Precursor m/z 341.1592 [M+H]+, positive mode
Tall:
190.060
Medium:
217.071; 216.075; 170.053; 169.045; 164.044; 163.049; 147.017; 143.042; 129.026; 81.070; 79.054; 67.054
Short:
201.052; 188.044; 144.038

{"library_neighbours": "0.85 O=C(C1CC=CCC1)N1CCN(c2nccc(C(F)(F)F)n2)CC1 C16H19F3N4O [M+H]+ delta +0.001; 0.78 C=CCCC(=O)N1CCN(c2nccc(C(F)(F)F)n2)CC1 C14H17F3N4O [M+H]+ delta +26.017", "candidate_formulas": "C16H19F3N4O (+2.4 ppm), C15H24ClF3N2O (-2.9 ppm), C16H22F2N4S (-4.1 ppm), C14H24N6S2 (+4.5 ppm), C11H26ClN6O2P (-7.1 ppm); 49 CHNOPSFCl formulas within 10 ppm", "formula": "C16H19F3N4O", "smiles": "O=C(CC1C=CCC1)N1CCN(c2nccc(C(F)(F)F)n2)CC1", "instrument": "Bruker timsTOF Pro 2", "collision_energy": "60 eV", "ccs": "179.6"}
